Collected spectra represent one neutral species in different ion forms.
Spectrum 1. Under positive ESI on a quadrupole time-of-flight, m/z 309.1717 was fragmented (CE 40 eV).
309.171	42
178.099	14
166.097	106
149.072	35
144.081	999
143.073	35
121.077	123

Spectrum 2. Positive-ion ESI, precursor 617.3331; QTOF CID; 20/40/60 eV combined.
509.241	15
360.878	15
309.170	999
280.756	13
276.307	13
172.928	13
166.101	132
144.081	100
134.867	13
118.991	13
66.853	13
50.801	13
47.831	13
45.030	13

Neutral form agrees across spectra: 308.1644 from 309.1717 as [M+H]+; 308.1629 from 617.3331 as [2M+H]+.
Which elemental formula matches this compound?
C18H20N4O
Identify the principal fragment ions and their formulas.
from the [M+H]+ precursor, 166.097 C8H12N3O+; 149.072 C8H9N2O+; 144.081 C10H10N+; 143.073 C10H9N+; 121.077 C7H9N2+
Candidate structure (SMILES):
Cc1cc2cc(CNC(=O)C3CCn4cncc4C3)ccc2[nH]1
